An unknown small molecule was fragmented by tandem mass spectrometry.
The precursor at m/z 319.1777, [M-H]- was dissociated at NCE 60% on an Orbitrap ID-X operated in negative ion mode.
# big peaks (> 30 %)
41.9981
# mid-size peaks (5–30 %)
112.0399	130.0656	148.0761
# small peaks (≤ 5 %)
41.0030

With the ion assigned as [M-H]-, the free molecule has mass 319.1777 + 1.0073 = 320.1850.
5 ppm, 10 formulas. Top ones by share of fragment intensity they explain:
C16H24N4O3 +0.4 ppm, 100%
C11H25ClN8O +3.1 ppm, 87%
C10H25N8O2P +3.6 ppm, 91%
Going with C16H24N4O3 here - most fragments fit it, +0.4 ppm off, RDBE 7.
Main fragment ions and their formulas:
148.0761 C9H10NO-, loss of C7H13N3O2
130.0656 C9H8N-, loss of C7H15N3O3
112.0399 C5H6NO2-, loss of C11H17N3O
41.9981 CNO-, loss of C15H23N3O2; cyanate
41.0030 C2HO-, loss of C14H22N4O2
Taken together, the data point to CC(NC(=O)CNC(C)(C(N)=O)c1ccccc1)C(=O)N(C)C (C16H24N4O3).
